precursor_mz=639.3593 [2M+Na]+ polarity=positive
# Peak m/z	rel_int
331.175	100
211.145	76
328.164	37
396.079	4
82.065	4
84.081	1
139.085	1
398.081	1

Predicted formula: C15H24N4O3
Annotate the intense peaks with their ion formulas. 331.175 C15H24N4NaO3+; 82.065 C5H8N+
Structure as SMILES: CCc1nc(C2CCCN2CC(=O)NCC2CCOC2)no1
MS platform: Bruker timsTOF Pro 2
Energy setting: 20/40/60 eV combined
Collision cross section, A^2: 252.7
